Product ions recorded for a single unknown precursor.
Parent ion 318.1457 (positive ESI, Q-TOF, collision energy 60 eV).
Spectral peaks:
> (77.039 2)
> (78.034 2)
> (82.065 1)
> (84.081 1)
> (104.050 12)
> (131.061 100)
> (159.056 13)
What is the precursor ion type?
[M+H]+
Exact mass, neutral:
317.1376
Going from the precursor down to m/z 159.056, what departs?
C7H13NO3
Which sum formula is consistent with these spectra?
C16H19N3O4
Identify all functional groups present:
carboxylic acid, amide, methoxy, pyridine, pyrrolidine
Which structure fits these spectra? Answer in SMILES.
c1(CC(=O)N2CCCC2(COC)C(=O)O)c[nH]c2ncccc12
